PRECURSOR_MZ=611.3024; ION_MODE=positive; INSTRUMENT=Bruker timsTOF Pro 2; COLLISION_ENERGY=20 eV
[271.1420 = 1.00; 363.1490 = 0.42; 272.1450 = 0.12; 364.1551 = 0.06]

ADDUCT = [2M+Na]+
FORMULA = C13H21F3N2O2
